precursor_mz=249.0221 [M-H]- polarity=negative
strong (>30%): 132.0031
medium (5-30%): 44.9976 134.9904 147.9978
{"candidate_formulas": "C5H5ClF2N8 (0.0 ppm), C10H12F2OS2 (-1.5 ppm), C15H7ClN2 (-1.6 ppm), C12H10O4S (-2.4 ppm); 14 CHNOPSFCl formulas within 5 ppm", "formula": "C12H10O4S", "precursor_ion": "C12H9O4S-", "smiles": "CCOC(=O)c1cc2ccc(C(=O)O)cc2s1", "name": "BENZO[B]THIOPHENE-2,6-DICARBOXYLIC ACID 2-ETHYL ESTER", "instrument": "Orbitrap ID-X", "collision_energy": "NCE 60"}
